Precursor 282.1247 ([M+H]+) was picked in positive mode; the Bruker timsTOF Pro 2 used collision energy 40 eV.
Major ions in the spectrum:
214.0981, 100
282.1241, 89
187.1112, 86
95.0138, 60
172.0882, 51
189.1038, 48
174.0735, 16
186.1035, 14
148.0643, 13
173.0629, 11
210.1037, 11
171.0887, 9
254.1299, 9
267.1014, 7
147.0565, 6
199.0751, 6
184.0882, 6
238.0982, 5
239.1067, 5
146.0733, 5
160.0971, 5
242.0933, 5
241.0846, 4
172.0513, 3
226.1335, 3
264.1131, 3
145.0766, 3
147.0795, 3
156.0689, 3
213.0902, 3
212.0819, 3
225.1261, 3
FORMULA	C16H15N3O2
SMILES	Cn1c(C2CC2)nc2cc(NC(=O)c3ccoc3)ccc21
